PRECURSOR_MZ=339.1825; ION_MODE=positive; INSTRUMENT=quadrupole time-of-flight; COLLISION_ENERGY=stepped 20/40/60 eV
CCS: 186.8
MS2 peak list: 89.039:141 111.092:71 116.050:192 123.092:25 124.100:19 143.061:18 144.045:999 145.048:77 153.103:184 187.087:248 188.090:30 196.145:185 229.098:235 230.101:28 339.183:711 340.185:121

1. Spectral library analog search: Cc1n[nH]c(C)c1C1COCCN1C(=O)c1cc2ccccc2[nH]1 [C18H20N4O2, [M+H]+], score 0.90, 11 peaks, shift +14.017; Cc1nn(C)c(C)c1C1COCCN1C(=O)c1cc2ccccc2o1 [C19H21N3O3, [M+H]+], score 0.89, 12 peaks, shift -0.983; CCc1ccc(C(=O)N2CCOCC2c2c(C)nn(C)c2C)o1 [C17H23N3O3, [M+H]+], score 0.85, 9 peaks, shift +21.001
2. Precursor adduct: [M+H]+
3. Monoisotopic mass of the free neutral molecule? 338.1743
4. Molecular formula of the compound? C19H22N4O2
5. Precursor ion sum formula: C19H23N4O2+
6. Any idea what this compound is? 2-[3-(1,3,5-trimethyl-1H-pyrazol-4-yl)morpholine-4-carbonyl]-1H-indole
7. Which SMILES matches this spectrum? Cc1nn(C)c(C)c1C1COCCN1C(=O)c1cc2ccccc2[nH]1
